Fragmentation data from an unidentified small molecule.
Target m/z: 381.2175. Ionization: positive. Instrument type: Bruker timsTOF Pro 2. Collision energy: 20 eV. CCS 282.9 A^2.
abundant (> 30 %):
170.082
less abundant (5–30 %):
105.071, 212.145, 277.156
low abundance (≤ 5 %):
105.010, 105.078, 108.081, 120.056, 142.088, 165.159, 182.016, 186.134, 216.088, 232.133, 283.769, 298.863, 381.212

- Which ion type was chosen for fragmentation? [M+H]+
- Write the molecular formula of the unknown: C23H28N2O3
- Proposed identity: N-benzyl-2-(3-hydroxy-2-oxoazepan-1-yl)-N-[(1R)-1-phenylethyl]acetamide
- Suggested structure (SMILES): CC(c1ccccc1)N(Cc1ccccc1)C(=O)CN1CCCCC(O)C1=O
